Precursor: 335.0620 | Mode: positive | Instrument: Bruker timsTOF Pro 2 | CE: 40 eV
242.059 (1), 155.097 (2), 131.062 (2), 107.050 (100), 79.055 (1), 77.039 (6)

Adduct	[M+H]+
Candidate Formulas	C16H15ClN2O2S (+1.3 ppm), C17H10N4O2S (+6.8 ppm), C11H17F3O4S2 (+8.0 ppm), C10H15Cl2F3N4O (-8.3 ppm), C12H11N6O4P (-9.6 ppm); 106 CHNOPSFCl formulas within 10 ppm
Formula	C16H15ClN2O2S
Diagnostic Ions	77.039 = phenyl
Smiles	CCS(=O)(=O)c1ccc(CNc2c(Cl)cccc2C#N)cc1
